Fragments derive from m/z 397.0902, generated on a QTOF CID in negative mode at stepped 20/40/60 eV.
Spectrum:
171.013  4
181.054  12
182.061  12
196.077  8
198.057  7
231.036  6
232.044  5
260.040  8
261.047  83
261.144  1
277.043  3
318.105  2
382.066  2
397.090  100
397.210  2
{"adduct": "[M-H]-", "formula": "C17H22N2O5S2", "rdbe": "8", "smiles": "CCN(CC)S(=O)(=O)c1ccc(NS(=O)(=O)c2ccc(OC)cc2)cc1"}
